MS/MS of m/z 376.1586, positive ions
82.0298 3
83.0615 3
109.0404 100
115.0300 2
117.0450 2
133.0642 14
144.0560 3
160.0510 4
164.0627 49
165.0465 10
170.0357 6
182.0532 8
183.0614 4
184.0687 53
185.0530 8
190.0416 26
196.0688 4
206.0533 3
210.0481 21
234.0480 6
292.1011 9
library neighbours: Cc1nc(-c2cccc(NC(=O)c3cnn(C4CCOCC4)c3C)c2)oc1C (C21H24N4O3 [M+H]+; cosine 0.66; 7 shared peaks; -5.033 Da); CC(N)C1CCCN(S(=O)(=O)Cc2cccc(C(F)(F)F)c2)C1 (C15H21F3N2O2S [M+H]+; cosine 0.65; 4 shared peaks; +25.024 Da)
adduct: [M+H]+
neutral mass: 375.1507
formula: C18H19F2N5O2
smiles: Cc1c(C(=O)Nc2ccc3[nH]c(C(F)F)nc3c2)cnn1C1CCOCC1
name: N-[2-(difluoromethyl)-1H-1,3-benzodiazol-5-yl]-5-methyl-1-(oxan-4-yl)-1H-pyrazole-4-carboxamide
instrument: Bruker timsTOF Pro 2
collision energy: 60 eV
ccs: 201.1
